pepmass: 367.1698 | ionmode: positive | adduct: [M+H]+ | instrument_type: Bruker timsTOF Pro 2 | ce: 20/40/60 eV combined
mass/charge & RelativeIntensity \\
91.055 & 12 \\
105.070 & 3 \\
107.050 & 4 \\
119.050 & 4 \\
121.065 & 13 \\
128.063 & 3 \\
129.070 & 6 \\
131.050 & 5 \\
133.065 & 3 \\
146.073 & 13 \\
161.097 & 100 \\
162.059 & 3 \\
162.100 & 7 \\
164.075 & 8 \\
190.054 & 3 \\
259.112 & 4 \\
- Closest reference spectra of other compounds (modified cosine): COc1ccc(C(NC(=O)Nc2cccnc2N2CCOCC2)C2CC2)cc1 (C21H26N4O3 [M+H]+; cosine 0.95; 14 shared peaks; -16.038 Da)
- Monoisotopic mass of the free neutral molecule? 366.1613
- Formula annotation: C18H26N2O4S
- Putative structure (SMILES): COc1ccc(C(NC(=O)N(CCS(C)(=O)=O)C2CC2)C2CC2)cc1
- What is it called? 3-cyclopropyl-1-[cyclopropyl(4-methoxyphenyl)methyl]-3-(2-methanesulfonylethyl)urea
